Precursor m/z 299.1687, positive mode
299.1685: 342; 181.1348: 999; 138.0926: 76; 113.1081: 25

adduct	[M+H]+
candidate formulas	C11H21F3N4O2 (-0.8 ppm), C14H20F2N4O (+3.0 ppm), C14H28F2S2 (+4.6 ppm), C17H19FN4 (+6.9 ppm), C7H17F3N10 (+8.2 ppm); 22 CHNOPSFCl formulas within 10 ppm
formula	C14H20F2N4O
rdbe	6
smiles	O=C(NC1CCN(Cc2nccn2C(F)F)CC1)C1CC1
instrument	Bruker timsTOF Pro 2
collision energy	20 eV
ccs	166.0
